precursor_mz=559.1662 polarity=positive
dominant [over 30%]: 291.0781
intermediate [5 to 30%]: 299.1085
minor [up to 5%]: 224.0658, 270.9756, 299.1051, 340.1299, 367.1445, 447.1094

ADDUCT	[2M+Na]+
FORMULA	C12H16N2O3S
INSTRUMENT	Bruker timsTOF Pro 2
COLLISION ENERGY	20/40/60 eV combined
CCS	224.4
